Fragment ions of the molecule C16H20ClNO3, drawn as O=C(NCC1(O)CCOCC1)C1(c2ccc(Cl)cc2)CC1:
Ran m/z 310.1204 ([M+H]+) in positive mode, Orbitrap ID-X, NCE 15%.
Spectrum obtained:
96.0806:0.024
97.0647:0.213
151.0308:0.123
179.0258:0.072
196.0523:0.046
262.0992:0.104
292.1099:1.000
310.1209:0.032
